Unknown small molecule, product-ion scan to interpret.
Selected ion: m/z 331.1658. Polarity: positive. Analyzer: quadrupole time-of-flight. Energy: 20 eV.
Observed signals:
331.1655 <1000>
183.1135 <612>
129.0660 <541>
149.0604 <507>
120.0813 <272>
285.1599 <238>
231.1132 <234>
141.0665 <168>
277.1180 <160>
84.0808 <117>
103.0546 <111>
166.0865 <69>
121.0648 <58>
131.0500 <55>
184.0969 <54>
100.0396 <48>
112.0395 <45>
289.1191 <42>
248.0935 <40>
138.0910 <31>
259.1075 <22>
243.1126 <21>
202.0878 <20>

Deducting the [M+H]+ adduct from the precursor gives 331.1658 - 1.0073 = 330.1585 Da.
Searched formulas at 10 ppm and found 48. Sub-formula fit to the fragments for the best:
C11H22N8O2S -0.4 ppm, 100%
C18H22N2O4 +1.7 ppm, 100%
C11H19FN8O3 +6.4 ppm, 99%
Result: C18H22N2O4 (+1.7 ppm, RDBE 9). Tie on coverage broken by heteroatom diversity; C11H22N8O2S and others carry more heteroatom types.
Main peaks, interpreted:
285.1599 C17H21N2O2+, loss of formic acid (or H2O + CO) (CH2O2)
183.1135 C9H15N2O2+, loss of C9H8O2
149.0604 C9H9O2+, loss of C9H14N2O2
129.0660 C5H9N2O2+, loss of C13H14O2
120.0813 C8H10N+, loss of C10H13NO4
Fragments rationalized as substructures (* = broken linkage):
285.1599 *C(C)(NC(=O)C1CC(=O)N(CC2CC2)C1)c1ccccc1
183.1135 *NC(=O)C1CC(=O)N(CC2CC2)C1
149.0604 *C(C)(C(=O)O)c1ccccc1
129.0660 *NC(=O)C1CC(=O)N(*)C1
Answer: C18H22N2O4, CC(NC(=O)C1CC(=O)N(CC2CC2)C1)(C(=O)O)c1ccccc1
